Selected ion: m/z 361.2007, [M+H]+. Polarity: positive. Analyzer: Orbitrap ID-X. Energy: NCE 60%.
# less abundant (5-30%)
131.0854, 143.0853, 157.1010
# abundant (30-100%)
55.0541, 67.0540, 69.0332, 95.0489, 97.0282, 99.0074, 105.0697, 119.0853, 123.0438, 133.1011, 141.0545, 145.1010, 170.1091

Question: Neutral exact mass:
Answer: 360.1937
Question: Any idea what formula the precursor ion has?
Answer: C21H29O5+
Question: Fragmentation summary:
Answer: 119.0853 C9H11+, 99.0074 C4H3O3+, 69.0332 C4H5O+
Question: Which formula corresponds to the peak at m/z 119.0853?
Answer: C9H11+
Question: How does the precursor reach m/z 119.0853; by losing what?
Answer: C12H18O5
Question: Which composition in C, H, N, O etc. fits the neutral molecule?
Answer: C21H28O5
Question: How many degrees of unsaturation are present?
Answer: 8
Question: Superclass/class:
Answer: Organoheterocyclic compounds / Naphthopyrans
Question: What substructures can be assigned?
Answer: ketone; epoxide
Question: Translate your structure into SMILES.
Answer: CC1CC(=O)C2=C(O1)OC1(C)CCC3C(C)(C)C4OC4C(=O)C3(C)C1C2
